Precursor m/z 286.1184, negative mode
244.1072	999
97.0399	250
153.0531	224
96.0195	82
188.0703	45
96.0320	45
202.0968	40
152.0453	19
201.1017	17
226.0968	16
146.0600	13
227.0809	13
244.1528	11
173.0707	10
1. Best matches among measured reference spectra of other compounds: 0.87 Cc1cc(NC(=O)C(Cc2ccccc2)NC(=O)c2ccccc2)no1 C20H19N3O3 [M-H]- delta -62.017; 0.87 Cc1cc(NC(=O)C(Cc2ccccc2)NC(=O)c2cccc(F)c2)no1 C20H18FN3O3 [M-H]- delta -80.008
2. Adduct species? [M-H]-
3. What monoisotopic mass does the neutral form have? 287.1270
4. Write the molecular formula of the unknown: C15H17N3O3
5. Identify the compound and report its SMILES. CC(=O)NC(Cc1ccccc1)C(=O)Nc1cc(C)on1
6. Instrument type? Orbitrap ID-X
7. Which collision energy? 20% (normalized)
